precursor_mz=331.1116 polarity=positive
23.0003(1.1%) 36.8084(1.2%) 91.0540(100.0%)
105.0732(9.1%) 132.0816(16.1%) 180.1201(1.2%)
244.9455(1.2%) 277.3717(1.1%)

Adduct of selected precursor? [M+H]+
Empirical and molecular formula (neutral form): C17H18N2O3S
Annotate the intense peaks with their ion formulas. 132.0816 C9H10N+, 91.0540 C7H7+
List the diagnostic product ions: 91.0540 = benzyl/tropylium
2D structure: O=C1Cc2ccccc2N1CCNS(=O)(=O)Cc1ccccc1
Instrument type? Bruker timsTOF Pro 2
CE: 60 eV
CCS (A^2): 172.3
